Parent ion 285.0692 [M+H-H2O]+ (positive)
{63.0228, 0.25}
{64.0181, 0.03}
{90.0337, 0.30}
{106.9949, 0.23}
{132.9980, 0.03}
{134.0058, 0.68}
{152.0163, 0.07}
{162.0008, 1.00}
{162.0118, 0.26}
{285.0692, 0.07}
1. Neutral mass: 302.0725
2. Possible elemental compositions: C15H14N2O3S (-0.1 ppm), C9H13F3N2O6 (-0.3 ppm), C8H14N8OS2 (-2.4 ppm), C10H15ClN6OS (+2.7 ppm); 29 CHNOPSFCl formulas within 5 ppm
3. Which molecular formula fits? C15H14N2O3S
4. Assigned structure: CC(O)(CNC(=O)c1ccc2ncsc2c1)c1ccco1
5. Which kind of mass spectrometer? Orbitrap ID-X, MSn scans merged into one pseudo-MS2
6. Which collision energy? NCE 20/30/40/60 merged
